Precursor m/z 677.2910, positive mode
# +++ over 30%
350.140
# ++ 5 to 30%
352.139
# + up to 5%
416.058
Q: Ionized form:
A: [2M+Na]+
Q: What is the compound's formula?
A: C16H25NO4S
Q: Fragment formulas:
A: 350.140 C16H25NNaO4S+
Q: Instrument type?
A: Bruker timsTOF Pro 2
Q: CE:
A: 20 eV
Q: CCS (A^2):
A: 268.3
